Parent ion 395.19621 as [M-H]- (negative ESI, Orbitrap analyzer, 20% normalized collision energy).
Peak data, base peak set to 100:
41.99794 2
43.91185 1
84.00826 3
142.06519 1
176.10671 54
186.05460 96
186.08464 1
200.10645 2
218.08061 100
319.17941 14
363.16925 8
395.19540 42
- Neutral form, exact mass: 396.2049
- What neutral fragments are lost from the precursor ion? CH4O (methanol) to 363.16925
- Give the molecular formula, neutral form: C23H28N2O4
- RDB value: 11
- Which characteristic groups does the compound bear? ester; amide; methoxy; benzene ring
- Can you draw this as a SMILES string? COC(=O)CNC(=O)C(Cc1ccccc1)NC(=O)c1ccc(C(C)(C)C)cc1
